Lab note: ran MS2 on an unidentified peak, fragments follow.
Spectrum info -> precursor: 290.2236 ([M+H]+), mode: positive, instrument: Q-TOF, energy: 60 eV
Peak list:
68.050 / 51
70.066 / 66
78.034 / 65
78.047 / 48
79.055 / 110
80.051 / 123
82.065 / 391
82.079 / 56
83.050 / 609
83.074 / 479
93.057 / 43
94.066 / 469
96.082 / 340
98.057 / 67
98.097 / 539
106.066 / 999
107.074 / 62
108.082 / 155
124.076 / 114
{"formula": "C17H27N3O", "smiles": "CCCN(CCc1ccccn1)C(=O)C1CN(C)CC1C"}
